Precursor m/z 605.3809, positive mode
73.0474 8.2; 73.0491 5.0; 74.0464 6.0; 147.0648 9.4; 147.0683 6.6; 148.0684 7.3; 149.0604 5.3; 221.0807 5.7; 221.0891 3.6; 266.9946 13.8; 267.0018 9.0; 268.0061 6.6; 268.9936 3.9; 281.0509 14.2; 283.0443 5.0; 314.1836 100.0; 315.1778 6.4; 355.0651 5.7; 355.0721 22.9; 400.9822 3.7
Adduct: [2M+Na]+. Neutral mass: 291.1947. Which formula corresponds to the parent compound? C16H25N3O2. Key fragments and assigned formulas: 314.1836 C16H25N3NaO2+. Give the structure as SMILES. O(C)c1cccc(N2CCC(CNC(=O)NC(C)C)C2)c1. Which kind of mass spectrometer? Bruker timsTOF Pro 2. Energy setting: 20/40/60 eV combined. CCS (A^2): 231.9.
